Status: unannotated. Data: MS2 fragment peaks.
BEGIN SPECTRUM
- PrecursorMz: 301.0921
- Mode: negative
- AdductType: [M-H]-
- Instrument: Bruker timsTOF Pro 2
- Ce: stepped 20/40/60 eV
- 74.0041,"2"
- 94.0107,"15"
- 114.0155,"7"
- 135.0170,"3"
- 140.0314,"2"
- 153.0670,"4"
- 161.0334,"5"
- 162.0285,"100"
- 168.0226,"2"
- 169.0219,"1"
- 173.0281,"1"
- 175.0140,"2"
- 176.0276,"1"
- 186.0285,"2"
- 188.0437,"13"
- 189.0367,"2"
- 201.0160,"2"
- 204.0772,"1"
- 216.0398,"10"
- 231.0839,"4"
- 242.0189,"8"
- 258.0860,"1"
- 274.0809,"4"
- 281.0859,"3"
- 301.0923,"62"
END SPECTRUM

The [M-H]- assignment implies a neutral mass of 301.0921 + 1.0073 = 302.0994 Da.
Filtering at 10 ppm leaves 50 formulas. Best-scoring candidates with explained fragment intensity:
C13H17F2N2O2P -0.6 ppm, 85%
C12H13F3N4O2 +1.0 ppm, 93%
C14H17ClF2N2O -1.2 ppm, 80%
C10H10N10O2 +1.8 ppm, 75%
C7H16F2N6O3S +7.0 ppm, 82%
Most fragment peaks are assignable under C12H13F3N4O2, so it is kept (+1.0 ppm, RDBE 7).
Proposed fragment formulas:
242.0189 C9H3F3N3O2-, loss of C3H9N
216.0398 C8H5F3N3O-, loss of C4H7NO
188.0437 C7H5F3N3-, loss of C5H7NO2
162.0285 C5H3F3N3-, loss of C7H9NO2
114.0155 C5H2F2N-, loss of C7H10FN3O2
Substructure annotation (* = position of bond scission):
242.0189 *C(=O)CC(Nc1ccc(C(F)(F)F)nn1)C(*)=O
188.0437 *CC(*)Nc1ccc(C(F)(F)F)nn1
162.0285 *Nc1ccc(C(F)(F)F)nn1
Verdict: CC(C)N1C(=O)CC(Nc2ccc(C(F)(F)F)nn2)C1=O (formula C12H13F3N4O2).
